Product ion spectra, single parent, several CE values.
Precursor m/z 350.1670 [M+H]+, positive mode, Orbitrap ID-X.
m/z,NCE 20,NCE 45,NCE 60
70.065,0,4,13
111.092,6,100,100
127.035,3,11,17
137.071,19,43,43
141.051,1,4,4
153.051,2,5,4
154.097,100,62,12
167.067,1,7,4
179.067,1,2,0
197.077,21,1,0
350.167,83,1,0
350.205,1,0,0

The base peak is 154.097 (C7H12N3O+) when the collision energy is low and 111.092 (C6H11N2+) when it is high.
Peak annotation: 197.077 C11H11F2O+; 154.097 C7H12N3O+; 137.071 C7H9N2O+; 127.035 C7H5F2+; 111.092 C6H11N2+; 70.065 C4H8N+
What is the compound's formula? C18H21F2N3O2
Any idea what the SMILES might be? Cc1nn(C)c(C)c1C(=O)NC1(c2ccc(F)cc2F)CCOCC1
